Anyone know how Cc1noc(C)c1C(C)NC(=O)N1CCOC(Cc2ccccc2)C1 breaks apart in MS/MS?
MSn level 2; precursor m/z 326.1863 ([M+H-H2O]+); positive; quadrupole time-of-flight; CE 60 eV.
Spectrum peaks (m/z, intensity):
77.0389 195
78.0463 172
91.0542 171
96.0560 22
106.0416 45
121.0654 999
Collision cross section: 183.8
